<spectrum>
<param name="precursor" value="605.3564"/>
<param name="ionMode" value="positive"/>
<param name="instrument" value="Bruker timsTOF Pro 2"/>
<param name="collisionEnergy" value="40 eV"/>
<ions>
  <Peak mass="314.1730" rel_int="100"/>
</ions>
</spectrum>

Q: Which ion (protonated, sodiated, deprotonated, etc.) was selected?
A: [2M+Na]+
Q: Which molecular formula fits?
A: C17H25NO3
